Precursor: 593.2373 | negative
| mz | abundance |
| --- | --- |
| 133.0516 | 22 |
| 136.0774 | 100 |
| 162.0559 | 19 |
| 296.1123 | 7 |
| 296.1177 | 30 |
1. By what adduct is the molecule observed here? [2M-H]-
2. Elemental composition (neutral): C15H15N5O2
3. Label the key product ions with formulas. 162.0559 C9H8NO2-, 136.0774 C8H10NO-, 133.0516 C6H5N4-
4. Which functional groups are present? phenol, urea, benzene ring, pyridine
5. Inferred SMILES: O=C(NCCc1cccc(O)c1)Nc1nc2ccccn2n1
6. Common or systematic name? 1-[2-(3-hydroxyphenyl)ethyl]-3-{[1,2,4]triazolo[1,5-a]pyridin-2-yl}urea
7. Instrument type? Bruker timsTOF Pro 2
8. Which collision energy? 40 eV
9. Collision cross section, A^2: 220.9
